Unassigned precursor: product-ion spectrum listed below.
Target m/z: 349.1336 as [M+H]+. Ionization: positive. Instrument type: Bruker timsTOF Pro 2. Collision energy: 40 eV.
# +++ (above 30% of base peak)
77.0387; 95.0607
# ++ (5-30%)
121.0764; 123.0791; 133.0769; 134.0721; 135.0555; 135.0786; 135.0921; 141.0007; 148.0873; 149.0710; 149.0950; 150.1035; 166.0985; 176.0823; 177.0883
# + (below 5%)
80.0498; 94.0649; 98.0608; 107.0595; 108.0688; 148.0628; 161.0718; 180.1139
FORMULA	C16H20N4O3S
SMILES	O=S(=O)(c1ccccc1)N1CC(C(=O)NC)C(c2cnn(C)c2)C1
